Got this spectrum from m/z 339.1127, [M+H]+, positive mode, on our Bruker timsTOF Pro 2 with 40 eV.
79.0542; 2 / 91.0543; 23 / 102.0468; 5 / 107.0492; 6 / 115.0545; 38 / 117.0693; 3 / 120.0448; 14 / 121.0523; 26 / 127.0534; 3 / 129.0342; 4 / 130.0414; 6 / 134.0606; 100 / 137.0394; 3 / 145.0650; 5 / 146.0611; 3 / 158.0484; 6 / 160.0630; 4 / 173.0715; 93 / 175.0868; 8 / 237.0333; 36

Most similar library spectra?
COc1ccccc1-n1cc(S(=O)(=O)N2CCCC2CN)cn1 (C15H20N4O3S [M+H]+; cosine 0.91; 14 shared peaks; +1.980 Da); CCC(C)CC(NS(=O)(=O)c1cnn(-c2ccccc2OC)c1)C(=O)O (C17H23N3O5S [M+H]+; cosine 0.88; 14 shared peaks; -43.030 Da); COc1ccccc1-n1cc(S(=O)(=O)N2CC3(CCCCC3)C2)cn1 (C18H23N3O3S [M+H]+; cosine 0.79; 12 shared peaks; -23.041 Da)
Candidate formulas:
C14H18N4O4S (+1.6 ppm), C9H19ClN8O2S (+4.1 ppm), C14H19ClN6S (-7.7 ppm), C14H23FO4S2 (+9.6 ppm); 82 CHNOPSFCl formulas within 10 ppm
Give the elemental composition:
C14H18N4O4S
For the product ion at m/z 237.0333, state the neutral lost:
C4H10N2O
Propose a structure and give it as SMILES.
COc1ccccc1-n1cc(S(=O)(=O)N(C)C(C)C(N)=O)cn1
Which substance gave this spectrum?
(2R)-2-[N-methyl-1-(2-methoxyphenyl)-1H-pyrazole-4-sulfonamido]propanamide
